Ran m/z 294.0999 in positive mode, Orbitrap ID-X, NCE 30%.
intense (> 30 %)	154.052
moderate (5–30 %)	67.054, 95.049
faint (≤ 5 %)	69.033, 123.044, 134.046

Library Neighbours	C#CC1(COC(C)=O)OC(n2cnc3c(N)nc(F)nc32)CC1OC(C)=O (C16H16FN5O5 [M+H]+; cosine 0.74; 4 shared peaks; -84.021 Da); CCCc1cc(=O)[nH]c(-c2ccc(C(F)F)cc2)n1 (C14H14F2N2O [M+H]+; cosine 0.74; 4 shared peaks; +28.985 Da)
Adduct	[M+H]+
Formula	C12H12FN5O3
Precursor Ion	C12H13FN5O3+
Smiles	c1(F)nc(N)c2ncn(C3CC(O)C(C#C)(CO)O3)c2n1
Name	Islatravir
